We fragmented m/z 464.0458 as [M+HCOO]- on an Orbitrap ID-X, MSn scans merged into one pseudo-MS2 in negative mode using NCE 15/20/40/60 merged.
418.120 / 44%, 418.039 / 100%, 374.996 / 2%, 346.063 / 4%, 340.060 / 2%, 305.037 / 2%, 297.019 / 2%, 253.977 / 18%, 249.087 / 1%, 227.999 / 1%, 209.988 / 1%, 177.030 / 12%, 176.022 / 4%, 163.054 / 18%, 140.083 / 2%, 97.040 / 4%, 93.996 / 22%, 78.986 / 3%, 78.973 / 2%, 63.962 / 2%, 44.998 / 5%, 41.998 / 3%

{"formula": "C16H19Cl2N3O4S", "fragments": "418.039 C16H18Cl2N3O4S-, 163.054 C5H11N2O2S-, 97.040 C4H5N2O-, 93.996 CH4NO2S-, 78.986 CH3O2S-, 41.998 CNO-", "neutral_losses": "CH2O2 (formic acid from the adduct) to 418.039", "smiles": "CS(=O)(=O)N1CCN(C(=O)CNC(=O)C=Cc2ccc(Cl)c(Cl)c2)CC1"}
